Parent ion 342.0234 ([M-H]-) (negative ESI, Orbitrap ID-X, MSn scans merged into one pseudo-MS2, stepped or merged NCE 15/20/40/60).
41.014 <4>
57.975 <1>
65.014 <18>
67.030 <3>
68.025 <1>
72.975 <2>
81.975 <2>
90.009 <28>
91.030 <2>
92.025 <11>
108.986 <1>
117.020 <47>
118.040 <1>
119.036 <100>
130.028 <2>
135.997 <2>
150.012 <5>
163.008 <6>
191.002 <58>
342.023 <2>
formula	C13H9N7OS2
smiles	O=C(CSc1ncnc2nc[nH]c12)Nc1cccc2nsnc12
name	N-(2,1,3-benzothiadiazol-4-yl)-2-(9H-purin-6-ylsulfanyl)acetamide
